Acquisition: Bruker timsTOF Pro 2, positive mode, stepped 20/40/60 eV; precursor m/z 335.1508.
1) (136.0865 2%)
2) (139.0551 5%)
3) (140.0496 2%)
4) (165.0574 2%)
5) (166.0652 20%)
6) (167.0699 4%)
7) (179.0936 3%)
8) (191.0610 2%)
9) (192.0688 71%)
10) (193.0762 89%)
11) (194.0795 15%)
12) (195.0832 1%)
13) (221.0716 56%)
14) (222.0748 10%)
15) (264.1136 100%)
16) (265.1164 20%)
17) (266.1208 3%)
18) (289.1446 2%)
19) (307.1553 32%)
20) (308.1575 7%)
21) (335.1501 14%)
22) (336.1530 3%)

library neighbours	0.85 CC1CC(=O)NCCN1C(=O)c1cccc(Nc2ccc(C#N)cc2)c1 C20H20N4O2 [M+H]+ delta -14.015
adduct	[M+H]+
candidate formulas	C19H18N4O2 (+1.6 ppm), C11H22N6O4S (+3.6 ppm), C9H25ClFN6O2P (-4.2 ppm), C9H24F2N6OS2 (+4.2 ppm), C11H22F4N4OS (-4.6 ppm); 57 CHNOPSFCl formulas within 10 ppm
formula	C19H18N4O2
groups	amide, lactam, aniline nitrogen, nitrile, benzene ring, piperazine
smiles	c1cc(C#N)ccc1Nc1cccc(C(=O)N2CCNC(=O)C2C)c1
name	4-{[3-(2-methyl-3-oxopiperazine-1-carbonyl)phenyl]amino}benzonitrile
